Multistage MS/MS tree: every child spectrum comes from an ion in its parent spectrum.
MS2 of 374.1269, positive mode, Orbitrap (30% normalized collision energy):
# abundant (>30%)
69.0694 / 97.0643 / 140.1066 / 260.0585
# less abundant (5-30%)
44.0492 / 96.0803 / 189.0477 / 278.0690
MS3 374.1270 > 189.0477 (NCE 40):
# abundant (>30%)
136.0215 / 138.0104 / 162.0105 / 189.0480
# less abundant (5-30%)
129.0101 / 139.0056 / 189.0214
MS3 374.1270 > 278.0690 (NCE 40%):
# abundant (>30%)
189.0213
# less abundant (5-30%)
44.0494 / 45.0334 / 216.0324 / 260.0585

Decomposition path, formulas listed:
C19H21ClN3O3+ -(C6H8O)-> C13H13ClN3O2+
Adduct: [M+H]+
Formula: C19H20ClN3O3
Smiles: O=C(c1ccnc(-c2ccc(Cl)cc2)n1)N1CCOC2(CCOCC2)C1
Name: 4-[2-(4-chlorophenyl)pyrimidine-4-carbonyl]-1,9-dioxa-4-azaspiro[5.5]undecane
